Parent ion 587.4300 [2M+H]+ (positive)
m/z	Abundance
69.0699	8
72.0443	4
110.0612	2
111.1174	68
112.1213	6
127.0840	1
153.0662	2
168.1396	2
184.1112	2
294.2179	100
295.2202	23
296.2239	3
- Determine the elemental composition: C16H27N3O2
- Key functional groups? urea
- What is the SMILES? o1nc(CC)c(NC(=O)N(C)C(C)C2CCCCC2)c1C
- What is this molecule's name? 1-(1-cyclohexylethyl)-3-(3-ethyl-5-methyl-1,2-oxazol-4-yl)-1-methylurea
- Instrument: Bruker timsTOF Pro 2
- Which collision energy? 20/40/60 eV combined
- Collision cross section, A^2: 241.1
